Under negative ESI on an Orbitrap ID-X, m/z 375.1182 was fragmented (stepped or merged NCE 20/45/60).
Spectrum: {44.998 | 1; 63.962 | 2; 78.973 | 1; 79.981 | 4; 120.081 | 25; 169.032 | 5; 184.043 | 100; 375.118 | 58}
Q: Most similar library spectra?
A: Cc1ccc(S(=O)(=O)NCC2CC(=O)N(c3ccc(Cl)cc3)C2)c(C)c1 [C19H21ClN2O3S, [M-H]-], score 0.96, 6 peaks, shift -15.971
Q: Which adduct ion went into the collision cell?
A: [M-H]-
Q: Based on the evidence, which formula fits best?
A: C19H21FN2O3S
Q: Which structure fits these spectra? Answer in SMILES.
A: Cc1ccc(S(=O)(=O)NCC2CC(=O)N(c3ccc(F)cc3)C2)cc1C
